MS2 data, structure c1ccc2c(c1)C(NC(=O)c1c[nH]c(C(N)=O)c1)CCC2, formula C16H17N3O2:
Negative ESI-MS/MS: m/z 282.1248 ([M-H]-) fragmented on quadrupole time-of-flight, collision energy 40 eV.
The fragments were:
ions = [
    (66.0361,250,"C4H4N-"),
    (91.0307,208,"C5H3N2-"),
    (108.0328,37,"C5H4N2O-"),
    (109.0414,1000,"C5H5N2O-"),
    (282.1244,73,"C16H16N3O2-")
]
